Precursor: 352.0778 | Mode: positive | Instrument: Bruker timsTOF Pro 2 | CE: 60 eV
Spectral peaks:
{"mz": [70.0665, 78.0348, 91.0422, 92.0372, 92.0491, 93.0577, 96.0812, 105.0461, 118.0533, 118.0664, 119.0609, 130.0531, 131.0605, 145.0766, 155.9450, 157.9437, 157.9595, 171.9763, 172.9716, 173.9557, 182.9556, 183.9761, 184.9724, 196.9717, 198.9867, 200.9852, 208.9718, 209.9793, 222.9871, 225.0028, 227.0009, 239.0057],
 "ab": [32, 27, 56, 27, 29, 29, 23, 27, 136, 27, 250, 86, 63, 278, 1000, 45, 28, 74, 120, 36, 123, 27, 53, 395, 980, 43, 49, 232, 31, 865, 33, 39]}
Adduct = [M+H]+
Formula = C14H18BrN5O
Rdbe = 8
Smiles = Cc1noc(C(C)N2CCN(c3ncccc3Br)CC2)n1
Name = 1-(3-bromopyridin-2-yl)-4-[1-(3-methyl-1,2,4-oxadiazol-5-yl)ethyl]piperazine
